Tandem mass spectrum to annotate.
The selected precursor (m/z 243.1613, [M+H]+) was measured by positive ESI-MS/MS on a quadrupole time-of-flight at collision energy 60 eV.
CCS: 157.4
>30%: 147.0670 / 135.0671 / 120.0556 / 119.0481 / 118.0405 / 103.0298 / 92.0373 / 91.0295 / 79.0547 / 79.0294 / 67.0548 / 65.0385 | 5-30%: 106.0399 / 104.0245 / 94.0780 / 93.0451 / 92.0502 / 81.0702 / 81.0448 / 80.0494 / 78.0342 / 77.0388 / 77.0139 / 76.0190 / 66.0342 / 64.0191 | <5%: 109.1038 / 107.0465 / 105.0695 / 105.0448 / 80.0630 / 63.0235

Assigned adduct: [M+H]+. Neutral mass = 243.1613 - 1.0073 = 242.1540 Da.
Tolerance 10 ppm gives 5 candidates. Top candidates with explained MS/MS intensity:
C11H19FN4O -1.1 ppm, 51%
C14H18N4 +3.6 ppm, 99%
C13H23ClN2 -3.9 ppm, 35%
C8H20F2N4O2 -5.8 ppm, 2%
C13H22O4 +9.1 ppm, 30%
We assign C14H18N4, which fits the MS/MS peaks best (+3.6 ppm; RDBE = 8).
Fragment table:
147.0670 C7H7N4+, loss of C7H12
120.0556 C6H6N3+, loss of C8H13N
92.0373 C5H4N2+, loss of C9H15N2
91.0295 C5H3N2+, loss of C9H16N2
67.0548 C5H7+, loss of C9H12N4
Product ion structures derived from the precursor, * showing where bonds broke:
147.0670 *CNc1nnc(C)cc1C#N
120.0556 *c1nnc(C)cc1C#N
92.0373 *c1cc(C)nnc1*
91.0295 *c1cc(C)nnc1*
Verdict: Cc1cc(C#N)c(NCCC2=CCCCC2)nn1 (formula C14H18N4).
